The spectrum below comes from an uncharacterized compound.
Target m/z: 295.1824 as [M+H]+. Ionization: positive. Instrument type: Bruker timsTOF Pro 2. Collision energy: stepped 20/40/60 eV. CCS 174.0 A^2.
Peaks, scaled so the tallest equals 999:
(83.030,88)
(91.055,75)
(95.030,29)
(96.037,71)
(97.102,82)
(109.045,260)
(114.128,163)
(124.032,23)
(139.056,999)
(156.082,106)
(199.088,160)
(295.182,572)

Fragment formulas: 199.088 C9H12FN2O2+; 156.082 C8H11FNO+; 139.056 C8H8FO+; 114.128 C7H16N+; 109.045 C7H6F+; 97.102 C7H13+; 91.055 C7H7+; 83.030 C5H4F+. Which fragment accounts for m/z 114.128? C7H16N+. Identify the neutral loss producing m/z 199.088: C7H12. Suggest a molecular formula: C16H23FN2O2. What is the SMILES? COc1cc(F)cc(CNC(=O)NC2CCCC(C)C2)c1.
